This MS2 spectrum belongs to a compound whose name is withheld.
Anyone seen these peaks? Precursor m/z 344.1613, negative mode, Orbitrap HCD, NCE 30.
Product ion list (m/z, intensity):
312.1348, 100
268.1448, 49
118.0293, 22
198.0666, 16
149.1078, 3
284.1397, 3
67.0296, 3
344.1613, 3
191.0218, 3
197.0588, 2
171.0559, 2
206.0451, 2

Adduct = [M-H]-
Formula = C18H23N3O4
Smiles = CCC(CC)n1nccc1C(=O)NC(C(=O)OC)c1cccc(O)c1
